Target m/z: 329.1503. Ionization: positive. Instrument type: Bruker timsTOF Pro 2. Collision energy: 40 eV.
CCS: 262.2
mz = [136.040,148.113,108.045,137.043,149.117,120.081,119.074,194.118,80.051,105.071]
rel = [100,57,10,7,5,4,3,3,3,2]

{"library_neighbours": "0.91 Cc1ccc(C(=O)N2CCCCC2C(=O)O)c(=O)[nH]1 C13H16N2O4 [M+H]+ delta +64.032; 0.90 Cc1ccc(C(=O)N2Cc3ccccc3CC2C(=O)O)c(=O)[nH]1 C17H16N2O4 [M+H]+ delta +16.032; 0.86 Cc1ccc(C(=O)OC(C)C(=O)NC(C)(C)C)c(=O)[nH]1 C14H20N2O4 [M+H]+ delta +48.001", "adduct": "[M+H]+", "neutral_mass": "328.1423", "candidate_formulas": "C18H20N2O4 (+2.2 ppm), C10H24N4O6S (+4.2 ppm), C9H25N6O3PS (-4.9 ppm), C8H19ClF2N10 (-6.3 ppm), C8H22Cl2N10 (+7.4 ppm); 50 CHNOPSFCl formulas within 10 ppm", "formula": "C18H20N2O4", "diagnostic_ions": "120.081 = phenylalanine immonium", "smiles": "CCN(C(=O)c1ccc(C)[nH]c1=O)C(Cc1ccccc1)C(=O)O"}
